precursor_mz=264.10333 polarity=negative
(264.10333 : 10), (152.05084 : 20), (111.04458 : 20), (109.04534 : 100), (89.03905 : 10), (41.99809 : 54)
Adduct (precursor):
[M-H]-
Proposed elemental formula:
C14H16FNO3
Parent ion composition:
C14H15FNO3-
Annotate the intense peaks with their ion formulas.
111.04458 C6H7O2-; 109.04534 C7H6F-; 89.03905 C7H5-; 41.99809 CNO-
Can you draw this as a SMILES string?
Cc1ccc(F)cc1C(=O)NC1CCC(C(=O)O)C1
MS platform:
Orbitrap ID-X
Energy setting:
NCE 45
